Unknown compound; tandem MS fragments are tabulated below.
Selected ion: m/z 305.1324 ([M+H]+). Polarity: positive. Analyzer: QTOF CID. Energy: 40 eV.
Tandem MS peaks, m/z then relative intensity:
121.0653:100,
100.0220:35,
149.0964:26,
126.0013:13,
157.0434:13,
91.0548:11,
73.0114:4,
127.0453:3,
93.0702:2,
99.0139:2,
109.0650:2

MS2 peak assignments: 149.0964 C10H13O+, 121.0653 C8H9O+, 100.0220 C4H6NS+
Identify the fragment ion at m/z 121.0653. C8H9O+
Formula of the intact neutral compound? C16H20N2O2S
Unsaturation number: 8
Functional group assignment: amide, methoxy, benzene ring, thiazole
Inferred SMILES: COc1ccc(CC(C)N(C)C(=O)c2scnc2C)cc1
What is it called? N-[1-(4-methoxyphenyl)propan-2-yl]-N,4-dimethyl-1,3-thiazole-5-carboxamide
